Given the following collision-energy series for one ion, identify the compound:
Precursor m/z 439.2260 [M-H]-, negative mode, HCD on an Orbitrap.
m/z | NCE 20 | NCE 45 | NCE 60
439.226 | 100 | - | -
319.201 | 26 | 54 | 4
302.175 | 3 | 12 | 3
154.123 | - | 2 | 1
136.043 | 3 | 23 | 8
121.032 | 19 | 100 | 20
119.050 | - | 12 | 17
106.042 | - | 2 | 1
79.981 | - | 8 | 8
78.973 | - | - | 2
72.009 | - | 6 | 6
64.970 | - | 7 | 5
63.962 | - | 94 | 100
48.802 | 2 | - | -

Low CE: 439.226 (C22H35N2O5S-) most intense. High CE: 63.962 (O2S-) most intense.
1. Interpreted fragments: 319.201 C18H27N2O3-, 302.175 C18H24NO3-, 136.043 C4H10NO2S-, 121.032 C4H9O2S-, 119.050 C8H7O-, 63.962 O2S-
2. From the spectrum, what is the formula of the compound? C22H36N2O5S
3. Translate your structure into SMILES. CCCCS(=O)(=O)NC(Cc1ccc(OCCCCC2CCNCC2)cc1)C(=O)O
4. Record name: tirofiban
